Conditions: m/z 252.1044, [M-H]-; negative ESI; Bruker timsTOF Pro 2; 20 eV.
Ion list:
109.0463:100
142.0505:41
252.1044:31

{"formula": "C13H16FNO3", "smiles": "C(C(=O)NCC1(O)CCOC1)c1cccc(F)c1"}
